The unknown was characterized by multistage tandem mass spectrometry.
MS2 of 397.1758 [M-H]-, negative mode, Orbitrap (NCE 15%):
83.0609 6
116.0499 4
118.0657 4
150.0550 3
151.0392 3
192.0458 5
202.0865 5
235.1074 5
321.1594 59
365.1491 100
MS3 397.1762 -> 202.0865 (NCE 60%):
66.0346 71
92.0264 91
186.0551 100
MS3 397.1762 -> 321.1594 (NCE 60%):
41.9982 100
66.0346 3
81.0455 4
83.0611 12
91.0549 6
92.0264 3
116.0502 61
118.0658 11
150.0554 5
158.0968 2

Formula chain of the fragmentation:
C22H25N2O5- -(C10H13NO3)-> C12H12NO2-
C22H25N2O5- -(C2H4O3)-> C20H21N2O2-
formula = C22H26N2O5
smiles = COC(=O)C(Cc1ccccc1)NC(=O)CCCNC(=O)c1cccc(OC)c1
